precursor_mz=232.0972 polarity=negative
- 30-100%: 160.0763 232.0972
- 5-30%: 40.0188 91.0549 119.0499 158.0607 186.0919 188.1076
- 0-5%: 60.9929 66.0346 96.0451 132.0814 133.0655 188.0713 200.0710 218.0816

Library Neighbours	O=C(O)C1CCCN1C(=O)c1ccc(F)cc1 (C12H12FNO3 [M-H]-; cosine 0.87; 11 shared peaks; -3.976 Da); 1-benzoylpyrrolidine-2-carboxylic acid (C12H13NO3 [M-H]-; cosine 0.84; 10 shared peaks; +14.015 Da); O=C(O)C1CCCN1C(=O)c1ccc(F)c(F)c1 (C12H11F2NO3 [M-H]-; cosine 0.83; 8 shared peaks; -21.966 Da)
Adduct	[M-H]-
Formula	C13H15NO3
Fragments	188.1076 C12H14NO-, 186.0919 C12H12NO-, 160.0763 C10H10NO-, 158.0607 C10H8NO-, 119.0499 C8H7O-, 96.0451 C5H6NO-, 91.0549 C7H7-, 40.0188 C2H2N-
Smiles	c1c(C)cccc1C(=O)N1CCCC1C(=O)O
Instrument	Orbitrap ID-X
Collision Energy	NCE 20/30/60 merged
